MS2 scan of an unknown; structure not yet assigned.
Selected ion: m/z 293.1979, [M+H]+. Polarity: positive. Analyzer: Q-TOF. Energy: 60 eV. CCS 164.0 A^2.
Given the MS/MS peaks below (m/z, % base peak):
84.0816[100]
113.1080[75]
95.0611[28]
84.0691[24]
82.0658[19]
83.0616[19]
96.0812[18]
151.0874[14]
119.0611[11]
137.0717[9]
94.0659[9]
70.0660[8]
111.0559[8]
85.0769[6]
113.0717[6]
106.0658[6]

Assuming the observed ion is [M+H]+, M is 293.1979 - 1.0073 = 292.1906 Da.
10 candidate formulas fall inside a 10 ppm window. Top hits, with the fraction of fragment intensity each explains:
C8H24N10S 0.0 ppm, 80%
C12H25FN4O3 -1.5 ppm, 71%
C15H24N4O2 +2.4 ppm, 95%
C10H25ClN8 +5.3 ppm, 76%
C8H21FN10O +7.7 ppm, 84%
Chosen: C15H24N4O2. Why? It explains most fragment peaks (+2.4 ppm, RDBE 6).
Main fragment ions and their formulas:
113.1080 C6H13N2+, loss of C9H12N2O2
96.0812 C6H10N+, loss of C9H15N3O2
95.0611 C5H7N2+, loss of C10H18N2O2
84.0816 C5H10N+, loss of C10H15N3O2
84.0691 C4H8N2+, loss of C11H17N2O2
83.0616 C4H7N2+, loss of C11H18N2O2
82.0658 C5H8N+, loss of C10H17N3O2
Which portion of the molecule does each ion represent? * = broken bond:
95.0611 *C(*)c1ccnn1C
83.0616 *c1ccnn1C
Correct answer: CCC1C(=O)NCCN1CC1CCOC1c1ccnn1C with formula C15H24N4O2
